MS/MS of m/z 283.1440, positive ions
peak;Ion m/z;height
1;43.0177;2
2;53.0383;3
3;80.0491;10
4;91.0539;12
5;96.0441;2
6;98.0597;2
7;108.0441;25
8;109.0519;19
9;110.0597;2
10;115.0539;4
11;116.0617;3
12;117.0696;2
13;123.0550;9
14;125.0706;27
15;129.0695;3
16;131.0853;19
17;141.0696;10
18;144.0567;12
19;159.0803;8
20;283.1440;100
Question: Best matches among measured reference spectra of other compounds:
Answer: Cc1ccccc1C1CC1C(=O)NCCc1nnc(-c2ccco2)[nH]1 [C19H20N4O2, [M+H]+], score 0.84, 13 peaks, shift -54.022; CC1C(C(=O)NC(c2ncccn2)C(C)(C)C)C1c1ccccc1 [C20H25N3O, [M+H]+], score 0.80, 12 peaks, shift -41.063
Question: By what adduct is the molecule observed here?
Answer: [M+H]+
Question: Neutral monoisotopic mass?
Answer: 282.1368
Question: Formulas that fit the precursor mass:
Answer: C17H18N2O2 (-0.4 ppm), C14H22ClF3 (+1.8 ppm), C9H22N4O4S (+1.9 ppm), C11H24Cl2N4 (-3.8 ppm); 12 CHNOPSFCl formulas within 5 ppm
Question: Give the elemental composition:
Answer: C17H18N2O2
Question: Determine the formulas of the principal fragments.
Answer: 144.0567 C10H8O+; 141.0696 C11H9+; 131.0853 C10H11+; 125.0706 C6H9N2O+; 109.0519 C6H7NO+; 108.0441 C6H6NO+; 91.0539 C7H7+; 80.0491 C5H6N+
Question: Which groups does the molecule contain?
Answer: amide, benzene ring, pyridine
Question: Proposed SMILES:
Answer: CC1(c2ccccc2)CC1C(=O)NCc1cncc(O)c1
Question: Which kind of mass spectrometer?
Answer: Orbitrap ID-X
Question: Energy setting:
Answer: merged NCE 20/45/60
